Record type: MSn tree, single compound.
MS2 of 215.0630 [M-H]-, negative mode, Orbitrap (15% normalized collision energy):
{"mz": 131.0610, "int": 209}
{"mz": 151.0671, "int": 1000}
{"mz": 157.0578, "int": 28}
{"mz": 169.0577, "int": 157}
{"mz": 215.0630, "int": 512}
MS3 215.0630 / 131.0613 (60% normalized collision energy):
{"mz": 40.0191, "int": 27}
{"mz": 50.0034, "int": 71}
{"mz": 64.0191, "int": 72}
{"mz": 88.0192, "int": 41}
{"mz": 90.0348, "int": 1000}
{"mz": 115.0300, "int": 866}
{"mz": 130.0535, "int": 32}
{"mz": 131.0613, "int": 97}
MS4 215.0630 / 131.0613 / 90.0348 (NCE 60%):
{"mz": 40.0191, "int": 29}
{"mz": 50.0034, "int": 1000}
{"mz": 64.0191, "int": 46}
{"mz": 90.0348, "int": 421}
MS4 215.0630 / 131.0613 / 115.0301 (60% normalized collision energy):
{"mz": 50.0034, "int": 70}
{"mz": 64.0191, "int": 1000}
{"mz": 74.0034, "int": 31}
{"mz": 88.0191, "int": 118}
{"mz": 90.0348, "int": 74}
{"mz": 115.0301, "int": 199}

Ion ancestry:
C9H9F2N2O2-, minus CH2F2O2 gives C8H7N2-, minus C2H3N gives C6H4N-
C9H9F2N2O2-, minus CH2F2O2 gives C8H7N2-, minus CH4 gives C7H3N2-
- Based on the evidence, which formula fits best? C9H10F2N2O2
- Connectivity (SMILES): O=C(O)Cn1nc(C(F)F)c2c1CCC2
